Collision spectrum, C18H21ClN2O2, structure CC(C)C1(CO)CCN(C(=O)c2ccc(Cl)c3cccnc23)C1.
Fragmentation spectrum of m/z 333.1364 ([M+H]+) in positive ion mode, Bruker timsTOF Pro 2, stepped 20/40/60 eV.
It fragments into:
126.0349 (7), 126.1292 (3), 127.0425 (8), 162.0117 (40), 190.0070 (100), 208.0171 (5), 333.1381 (68)
